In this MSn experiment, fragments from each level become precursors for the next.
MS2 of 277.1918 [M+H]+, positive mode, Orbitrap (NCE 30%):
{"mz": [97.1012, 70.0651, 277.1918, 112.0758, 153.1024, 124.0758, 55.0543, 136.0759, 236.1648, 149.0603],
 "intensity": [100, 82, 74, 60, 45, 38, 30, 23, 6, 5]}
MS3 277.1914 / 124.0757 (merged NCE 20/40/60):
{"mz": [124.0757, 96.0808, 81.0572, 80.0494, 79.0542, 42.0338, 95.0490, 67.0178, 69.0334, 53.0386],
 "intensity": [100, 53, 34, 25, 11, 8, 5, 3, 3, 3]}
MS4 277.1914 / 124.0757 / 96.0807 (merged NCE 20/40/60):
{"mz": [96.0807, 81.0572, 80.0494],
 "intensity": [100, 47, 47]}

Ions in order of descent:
C16H25N2O2+, minus C9H15NO gives C7H10NO+, minus CO gives C6H10N+
1. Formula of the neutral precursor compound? C16H24N2O2
2. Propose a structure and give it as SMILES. Cc1cc(C2CCCN2C(=O)C2CCCCCC2)on1
